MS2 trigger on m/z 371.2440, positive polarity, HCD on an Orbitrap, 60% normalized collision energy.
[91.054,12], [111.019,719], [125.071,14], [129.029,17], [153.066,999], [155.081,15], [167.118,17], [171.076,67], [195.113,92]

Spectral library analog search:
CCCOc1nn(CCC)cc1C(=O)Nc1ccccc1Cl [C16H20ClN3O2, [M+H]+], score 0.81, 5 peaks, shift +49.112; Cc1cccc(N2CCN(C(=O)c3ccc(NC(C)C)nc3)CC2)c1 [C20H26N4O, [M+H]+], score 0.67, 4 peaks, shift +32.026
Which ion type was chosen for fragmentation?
[M+H]+
Which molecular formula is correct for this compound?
C21H30N4O2
Formula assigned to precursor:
C21H31N4O2+
SMILES:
CCCOc1nn(CCC)cc1C(=O)N1CCN(Cc2ccccc2)CC1
